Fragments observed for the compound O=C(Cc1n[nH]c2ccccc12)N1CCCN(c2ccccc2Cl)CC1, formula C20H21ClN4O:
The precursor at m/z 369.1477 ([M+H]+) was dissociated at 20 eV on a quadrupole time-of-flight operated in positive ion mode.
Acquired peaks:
369.1478/100.0% "C20H22ClN4O+"
242.1295/7.9% "C14H16N3O+"
216.1139/15.9% "C12H14N3O+"
211.1004/77.0% "C11H16ClN2+"
159.0561/14.8% "C9H7N2O+"
